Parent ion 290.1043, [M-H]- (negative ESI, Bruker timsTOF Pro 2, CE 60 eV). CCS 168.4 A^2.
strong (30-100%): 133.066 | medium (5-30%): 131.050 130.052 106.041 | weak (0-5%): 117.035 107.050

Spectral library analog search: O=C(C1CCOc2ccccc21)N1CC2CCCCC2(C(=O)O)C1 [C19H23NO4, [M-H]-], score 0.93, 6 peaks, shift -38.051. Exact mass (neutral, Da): 291.1107. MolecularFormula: C15H17NO5. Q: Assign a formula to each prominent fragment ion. 133.066 C9H9O-, 131.050 C9H7O-, 130.052 C5H8NO3-. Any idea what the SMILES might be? O=C(O)C1COCCN1C(=O)C1CCOc2ccccc21.
